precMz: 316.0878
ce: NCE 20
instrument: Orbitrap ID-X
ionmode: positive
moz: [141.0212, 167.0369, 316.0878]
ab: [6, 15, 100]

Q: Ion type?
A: [M+H]+
Q: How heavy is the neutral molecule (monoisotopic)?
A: 315.0808
Q: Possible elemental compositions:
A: C13H18ClN3O2S (-1.0 ppm), C9H17NO11 (+1.2 ppm), C22H9N3 (+2.8 ppm), C15H19Cl2NO2 (+3.9 ppm); 30 CHNOPSFCl formulas within 5 ppm
Q: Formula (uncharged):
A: C13H18ClN3O2S
Q: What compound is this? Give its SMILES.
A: CN(CC1CN(c2ccc(Cl)cn2)C1)S(=O)(=O)C1CC1
